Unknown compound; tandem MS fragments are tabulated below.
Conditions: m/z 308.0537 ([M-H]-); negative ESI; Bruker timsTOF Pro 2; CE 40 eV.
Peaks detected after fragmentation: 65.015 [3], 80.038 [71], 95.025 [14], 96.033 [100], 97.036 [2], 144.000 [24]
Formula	C13H15N3O2S2
Groups	aniline nitrogen; sulfonamide; thioether; benzene ring; imidazole
Smiles	Cc1ncc(S(=O)(=O)N2c3ccccc3SCC2C)[nH]1
Name	3-methyl-4-[(2-methyl-1H-imidazol-5-yl)sulfonyl]-3,4-dihydro-2H-1,4-benzothiazine
